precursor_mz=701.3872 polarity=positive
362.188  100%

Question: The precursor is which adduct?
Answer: [2M+Na]+
Question: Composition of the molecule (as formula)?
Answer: C17H29N3O2S
Question: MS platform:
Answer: Bruker timsTOF Pro 2
Question: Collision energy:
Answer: 20 eV
Question: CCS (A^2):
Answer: 259.5
